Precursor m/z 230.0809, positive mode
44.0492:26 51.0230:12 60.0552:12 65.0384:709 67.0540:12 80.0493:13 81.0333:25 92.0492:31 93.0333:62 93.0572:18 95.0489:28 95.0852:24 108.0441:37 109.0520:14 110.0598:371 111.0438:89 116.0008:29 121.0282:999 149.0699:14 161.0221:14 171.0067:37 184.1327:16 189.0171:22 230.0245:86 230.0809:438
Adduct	[M+H]+
Neutral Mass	229.0739
Candidate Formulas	C11H13F2NS (-0.2 ppm), C13H11NO3 (-1.2 ppm), C6H17ClN3O2P (-4.7 ppm); 8 CHNOPSFCl formulas within 5 ppm
Formula	C13H11NO3
Groups	amide, phenol, benzene ring
Smiles	O=C(Nc1ccc(O)cc1)c1ccccc1O
Name	osalmid
Instrument	Orbitrap ID-X, MSn scans merged into one pseudo-MS2
Collision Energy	stepped or merged NCE 20/30/40/60
